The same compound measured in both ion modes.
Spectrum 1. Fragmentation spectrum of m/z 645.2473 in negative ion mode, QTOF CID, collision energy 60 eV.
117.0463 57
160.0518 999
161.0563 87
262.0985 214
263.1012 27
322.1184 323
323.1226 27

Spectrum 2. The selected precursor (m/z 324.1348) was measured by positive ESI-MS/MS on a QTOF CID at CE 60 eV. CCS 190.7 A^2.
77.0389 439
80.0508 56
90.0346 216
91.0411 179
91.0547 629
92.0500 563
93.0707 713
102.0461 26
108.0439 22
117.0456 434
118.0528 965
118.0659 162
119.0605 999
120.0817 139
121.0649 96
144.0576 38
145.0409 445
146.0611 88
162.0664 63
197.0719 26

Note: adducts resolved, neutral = 323.1273 from 645.2473 as [2M-H]-; 323.1275 from 324.1348 as [M+H]+.
{"formula": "C18H17N3O3", "fragments": "from the [2M-H]- precursor, 322.1184 C18H16N3O3-; 262.0985 C16H12N3O-; 160.0518 C8H6N3O-; 117.0463 C7H5N2-", "smiles": "Cc1ccccc1C(CC(=O)O)NC(=O)c1ccc2[nH]ncc2c1"}
